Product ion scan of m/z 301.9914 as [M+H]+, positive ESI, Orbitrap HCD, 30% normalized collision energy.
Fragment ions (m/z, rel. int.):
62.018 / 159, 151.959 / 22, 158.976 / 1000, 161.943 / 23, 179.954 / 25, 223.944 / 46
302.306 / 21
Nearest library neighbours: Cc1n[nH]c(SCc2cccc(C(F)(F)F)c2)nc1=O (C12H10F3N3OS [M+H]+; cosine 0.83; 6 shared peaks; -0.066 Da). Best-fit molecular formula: C11H9Cl2N3OS. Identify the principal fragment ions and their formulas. 158.976 C7H5Cl2+. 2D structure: Cc1n[nH]c(SCc2ccc(Cl)cc2Cl)nc1=O. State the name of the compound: 3-((2,4-dichlorobenzyl)thio)-6-methyl-1,2,4-triazin-5(4H)-one.
